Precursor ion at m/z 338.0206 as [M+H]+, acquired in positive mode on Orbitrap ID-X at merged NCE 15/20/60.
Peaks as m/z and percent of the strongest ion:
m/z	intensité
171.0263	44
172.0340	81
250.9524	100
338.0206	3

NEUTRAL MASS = 337.0136
PRECURSOR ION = C15H17BrNOS+
FRAGMENTS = 250.9524 C11H8BrS+; 172.0340 C11H8S+; 171.0263 C11H7S+
NEUTRAL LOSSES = C4H9NO (morpholine) to 250.9524
FORMULA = C15H16BrNOS
RDBE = 8
GROUPS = tertiary amine; benzene ring; morpholine; thiophene; aryl bromide
SMILES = Brc1cc(-c2ccccc2)c(CN2CCOCC2)s1
NAME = 4-[(5-bromo-3-phenyl-2-thienyl)methyl]morpholine
